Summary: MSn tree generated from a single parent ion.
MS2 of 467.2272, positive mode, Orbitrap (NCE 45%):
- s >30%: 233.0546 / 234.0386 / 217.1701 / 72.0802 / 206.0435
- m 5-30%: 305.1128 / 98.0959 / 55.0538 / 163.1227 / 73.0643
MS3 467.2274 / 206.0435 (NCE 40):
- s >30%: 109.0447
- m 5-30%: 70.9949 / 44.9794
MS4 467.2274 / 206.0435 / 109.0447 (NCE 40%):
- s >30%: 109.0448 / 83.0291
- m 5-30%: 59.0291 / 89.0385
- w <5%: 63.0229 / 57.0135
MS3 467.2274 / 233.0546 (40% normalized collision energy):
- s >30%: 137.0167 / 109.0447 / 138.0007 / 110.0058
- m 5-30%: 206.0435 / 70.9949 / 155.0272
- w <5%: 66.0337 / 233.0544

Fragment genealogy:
C26H32FN4OS+, minus C15H23N3O gives C11H9FNS+, minus C4H3NS gives C7H6F+
C26H32FN4OS+, minus C14H22N2O gives C12H10FN2S+
- Which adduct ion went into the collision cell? [M+H]+
- Molecular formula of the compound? C26H31FN4OS
- Best-matching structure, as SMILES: O=C(Cc1csc(Cc2ccc(F)cc2)n1)NCCCCN1CCN(c2ccccc2)CC1
